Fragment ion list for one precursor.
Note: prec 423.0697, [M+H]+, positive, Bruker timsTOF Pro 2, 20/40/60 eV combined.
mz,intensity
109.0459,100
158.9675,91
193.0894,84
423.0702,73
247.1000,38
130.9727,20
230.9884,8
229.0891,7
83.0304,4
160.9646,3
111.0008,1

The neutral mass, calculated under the [M+H]+ assumption, is 423.0697 - 1.0073 = 422.0624 Da.
Accurate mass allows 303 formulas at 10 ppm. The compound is C18H16ClFN4O3S (+2.0 ppm, 12 rings plus double bonds).
Interpretation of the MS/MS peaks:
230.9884 C9H8ClO3S+, loss of C9H9FN4
109.0459 C7H6F+, loss of C11H11ClN4O3S; fluorobenzyl
Fragment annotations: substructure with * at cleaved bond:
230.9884 *C(=O)CCS(=O)(=O)c1ccccc1Cl
109.0459 *Cc1cccc(F)c1
The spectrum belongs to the C18H16ClFN4O3S compound O=C(CCS(=O)(=O)c1ccccc1Cl)Nc1ncn(Cc2cccc(F)c2)n1.
